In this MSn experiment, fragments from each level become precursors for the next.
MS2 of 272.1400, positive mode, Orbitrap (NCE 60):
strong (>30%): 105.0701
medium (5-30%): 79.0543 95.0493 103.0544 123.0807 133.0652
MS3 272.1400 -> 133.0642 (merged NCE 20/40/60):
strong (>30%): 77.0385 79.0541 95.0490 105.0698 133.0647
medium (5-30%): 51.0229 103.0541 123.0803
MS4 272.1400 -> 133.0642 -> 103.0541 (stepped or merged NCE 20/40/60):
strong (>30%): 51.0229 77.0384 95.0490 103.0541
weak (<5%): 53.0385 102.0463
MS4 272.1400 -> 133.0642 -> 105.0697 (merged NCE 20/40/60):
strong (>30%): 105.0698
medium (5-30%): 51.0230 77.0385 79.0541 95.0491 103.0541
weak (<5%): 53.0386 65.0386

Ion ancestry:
C15H18N3O2+ -(C6H9N3O)-> C9H9O+ -(CH2O)-> C8H7+
C15H18N3O2+ -(C6H9N3O)-> C9H9O+ -(CO)-> C8H9+
ADDUCT	[M+H]+
FORMULA	C15H17N3O2
SMILES	Cc1cccc(C(=O)NCc2noc(C3CC3)n2)c1C
